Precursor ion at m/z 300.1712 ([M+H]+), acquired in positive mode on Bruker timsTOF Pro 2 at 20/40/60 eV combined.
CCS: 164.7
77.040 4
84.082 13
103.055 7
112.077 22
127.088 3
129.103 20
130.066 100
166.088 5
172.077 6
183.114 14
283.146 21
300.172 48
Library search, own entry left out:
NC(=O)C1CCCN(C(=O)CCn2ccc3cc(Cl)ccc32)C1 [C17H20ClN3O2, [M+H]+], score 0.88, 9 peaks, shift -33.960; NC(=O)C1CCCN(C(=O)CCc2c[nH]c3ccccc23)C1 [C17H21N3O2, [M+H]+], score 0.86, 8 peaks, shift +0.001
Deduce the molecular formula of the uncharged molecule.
C17H21N3O2
Fragment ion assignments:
283.146 C17H19N2O2+, 183.114 C9H15N2O2+, 130.066 C9H8N+, 129.103 C6H13N2O+, 112.077 C6H10NO+
In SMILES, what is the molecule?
NC(=O)C1CCCN(C(=O)CCn2ccc3ccccc32)C1
